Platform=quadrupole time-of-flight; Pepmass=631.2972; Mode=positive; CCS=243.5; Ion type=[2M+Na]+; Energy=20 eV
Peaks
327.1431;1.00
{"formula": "C15H20N4O3", "precursor_ion": "C30H40N8NaO6+"}
